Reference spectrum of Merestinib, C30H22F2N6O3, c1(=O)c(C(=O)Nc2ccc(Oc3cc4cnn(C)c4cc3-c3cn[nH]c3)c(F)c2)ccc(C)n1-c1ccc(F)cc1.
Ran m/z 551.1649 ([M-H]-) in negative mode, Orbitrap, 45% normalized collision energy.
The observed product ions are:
moz <- c(202.0669, 275.0930, 460.1559, 310.0911, 301.0717, 487.1665, 322.1096, 134.0411)
rel_int <- c(100, 47, 38, 21, 17, 14, 13, 13)
assignment <- c("C12H9FNO-", "C16H11N4O-", NA, NA, NA, "C29H20FN6O-", NA, NA)
